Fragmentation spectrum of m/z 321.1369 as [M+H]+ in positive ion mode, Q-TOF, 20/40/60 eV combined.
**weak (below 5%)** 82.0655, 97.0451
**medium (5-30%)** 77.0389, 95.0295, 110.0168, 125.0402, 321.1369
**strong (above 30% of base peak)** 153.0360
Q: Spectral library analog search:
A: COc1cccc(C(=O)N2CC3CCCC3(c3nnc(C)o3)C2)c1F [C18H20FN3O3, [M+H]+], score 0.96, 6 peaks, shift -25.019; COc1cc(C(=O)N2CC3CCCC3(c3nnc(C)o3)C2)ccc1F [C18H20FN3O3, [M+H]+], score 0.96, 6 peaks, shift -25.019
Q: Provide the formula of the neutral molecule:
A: C15H17FN4O3
Q: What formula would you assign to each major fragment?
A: 153.0360 C8H6FO2+; 125.0402 C7H6FO+; 95.0295 C6H4F+; 77.0389 C6H5+
Q: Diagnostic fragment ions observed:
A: 77.0389 = phenyl
Q: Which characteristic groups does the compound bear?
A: amide, alcohol, methoxy, benzene ring, pyrrolidine, aryl fluoride
Q: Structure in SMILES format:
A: COc1cc(C(=O)N2CCC(O)(Cn3ccnn3)C2)ccc1F
Q: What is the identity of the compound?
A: 1-(4-fluoro-3-methoxybenzoyl)-3-[(1H-1,2,3-triazol-1-yl)methyl]pyrrolidin-3-ol
